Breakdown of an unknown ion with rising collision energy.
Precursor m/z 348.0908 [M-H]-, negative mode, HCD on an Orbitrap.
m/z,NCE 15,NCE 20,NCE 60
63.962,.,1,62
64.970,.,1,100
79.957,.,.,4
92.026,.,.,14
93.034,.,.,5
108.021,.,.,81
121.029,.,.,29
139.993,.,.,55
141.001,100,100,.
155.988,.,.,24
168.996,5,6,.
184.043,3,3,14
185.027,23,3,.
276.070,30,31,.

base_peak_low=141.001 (C6H5O2S-); base_peak_high=64.970 (HO2S-)
Which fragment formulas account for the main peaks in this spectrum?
276.070 C14H14NO3S-, 185.027 C8H9O3S-, 184.043 C8H10NO2S-, 155.988 C6H4O3S-, 141.001 C6H5O2S-, 139.993 C6H4O2S-, 121.029 C7H5O2-, 108.021 C6H4O2-
Formula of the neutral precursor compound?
C17H19NO5S
Proposed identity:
5-[benzyl(methyl)sulfamoyl]-2-ethoxybenzoic acid
Report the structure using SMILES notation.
CCOc1ccc(S(=O)(=O)N(C)Cc2ccccc2)cc1C(=O)O
